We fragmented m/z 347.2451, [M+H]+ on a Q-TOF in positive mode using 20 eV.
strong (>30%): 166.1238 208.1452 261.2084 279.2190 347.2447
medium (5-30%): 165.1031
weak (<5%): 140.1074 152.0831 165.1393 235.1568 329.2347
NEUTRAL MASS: 346.2369
PRECURSOR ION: C19H31N4O2+
FRAGMENTS: 279.2190 C15H27N4O+, 261.2084 C15H25N4+, 208.1452 C11H18N3O+
FORMULA: C19H30N4O2
RDBE: 7
GROUPS: amide, piperazine, pyrazole
SMILES: c1(C(=O)N2CCN(C(=O)C3CC3)CC2(C)C)cc(C)n(C(C)CC)n1
